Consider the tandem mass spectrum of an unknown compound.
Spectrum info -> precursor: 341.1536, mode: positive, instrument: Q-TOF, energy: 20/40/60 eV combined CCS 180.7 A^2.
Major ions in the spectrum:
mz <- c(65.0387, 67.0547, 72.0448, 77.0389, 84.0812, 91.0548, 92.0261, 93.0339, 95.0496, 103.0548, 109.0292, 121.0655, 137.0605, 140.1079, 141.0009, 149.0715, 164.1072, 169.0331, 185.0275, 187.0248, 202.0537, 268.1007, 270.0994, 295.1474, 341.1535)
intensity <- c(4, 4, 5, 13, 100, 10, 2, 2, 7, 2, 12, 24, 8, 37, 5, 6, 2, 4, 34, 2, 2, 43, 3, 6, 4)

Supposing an [M+H]+ ion, M works out to 341.1536 - 1.0073 = 340.1463 Da.
Note: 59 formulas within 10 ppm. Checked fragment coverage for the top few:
C16H22ClFN4O -0.9 ppm, 96%
C14H18F2N6O2 +1.2 ppm, 98%
C16H24N2O4S +1.9 ppm, 98%
Tie-break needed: C16H24N2O4S = C14H18F2N6O2 on fragment coverage. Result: C16H24N2O4S (+1.9 ppm, RDBE 6).
Proposed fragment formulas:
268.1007 C13H18NO3S+, loss of C3H7NO
185.0275 C8H9O3S+, loss of C8H16N2O
140.1079 C8H14NO+, loss of C8H11NO3S
121.0655 C8H9O+, loss of C8H16N2O3S
91.0548 C7H7+, loss of C9H18N2O4S
84.0812 C5H10N+, loss of C11H15NO4S
77.0389 C6H5+, loss of C10H20N2O4S; phenyl
The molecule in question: 1-(4-ethoxybenzenesulfonamido)-N-ethylcyclopentane-1-carboxamide (C16H24N2O4S), SMILES CCNC(=O)C1(NS(=O)(=O)c2ccc(OCC)cc2)CCCC1.
